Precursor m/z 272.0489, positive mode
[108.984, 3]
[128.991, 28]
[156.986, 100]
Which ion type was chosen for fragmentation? [M+H]+
Possible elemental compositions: C7H8F3N3O5 (+0.1 ppm), C12H11ClFNO3 (+1.8 ppm), C7H11F2N3O4S (-8.2 ppm); 31 CHNOPSFCl formulas within 10 ppm
Assigned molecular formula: C12H11ClFNO3
What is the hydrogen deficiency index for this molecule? 7
What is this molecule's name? (2R)-1-(2-chloro-4-fluorobenzoyl)pyrrolidine-2-carboxylic acid
Identify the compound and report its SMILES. c1(C(=O)N2CCCC2C(=O)O)ccc(F)cc1Cl
MS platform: Bruker timsTOF Pro 2
CE: 40 eV
CCS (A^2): 151.2
